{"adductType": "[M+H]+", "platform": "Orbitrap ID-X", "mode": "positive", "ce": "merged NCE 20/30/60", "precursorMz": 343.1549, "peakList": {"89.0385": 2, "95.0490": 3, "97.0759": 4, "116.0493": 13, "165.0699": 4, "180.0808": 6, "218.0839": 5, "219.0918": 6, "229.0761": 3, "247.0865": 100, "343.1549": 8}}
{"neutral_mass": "342.1481", "precursor_ion": "C21H19N4O+", "fragments": "247.0865 C16H11N2O+; 219.0918 C15H11N2+; 218.0839 C15H10N2+; 97.0759 C5H9N2+", "formula": "C21H18N4O", "smiles": "Cc1cc(C)n(C(=O)c2cnn(-c3ccccc3)c2-c2ccccc2)n1"}
